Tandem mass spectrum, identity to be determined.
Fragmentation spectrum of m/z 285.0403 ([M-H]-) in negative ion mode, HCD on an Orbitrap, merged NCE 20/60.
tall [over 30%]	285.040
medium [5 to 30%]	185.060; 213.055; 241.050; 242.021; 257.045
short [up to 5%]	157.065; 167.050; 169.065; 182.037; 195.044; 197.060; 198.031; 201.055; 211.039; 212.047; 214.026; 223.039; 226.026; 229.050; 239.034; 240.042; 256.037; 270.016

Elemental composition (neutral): C15H10O6
Canonical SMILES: Cc1c(O)cc2c(c1O)C(=O)c1ccc(O)c(O)c1C2=O
Name: 3-hydroxymorindone
In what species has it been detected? Pentas suswaensis, Morinda citrifolia
